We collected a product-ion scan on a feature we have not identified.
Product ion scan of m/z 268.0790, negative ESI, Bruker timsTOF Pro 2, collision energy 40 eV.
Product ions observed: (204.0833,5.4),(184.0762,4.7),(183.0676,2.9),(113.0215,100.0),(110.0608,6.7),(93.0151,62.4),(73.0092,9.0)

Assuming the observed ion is [M-H]-, M is 268.0790 + 1.0073 = 269.0863 Da.
23 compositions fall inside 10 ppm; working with C13H13F2NO3 (-0.3 ppm; RDBE 7).
What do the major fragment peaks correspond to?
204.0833 C12H11FNO-, loss of CHFO2
184.0762 C12H10NO-, loss of CH2F2O2
113.0215 C6H3F2-, loss of C7H9NO3
110.0608 C6H8NO-, loss of C7H4F2O2
93.0151 C6H2F-, loss of C7H10FNO3
Cleaved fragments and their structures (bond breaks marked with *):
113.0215 *c1cc(F)cc(F)c1
Spectrum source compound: O=C(O)C1CCCCN1C(=O)c1cc(F)cc(F)c1, C13H13F2NO3.
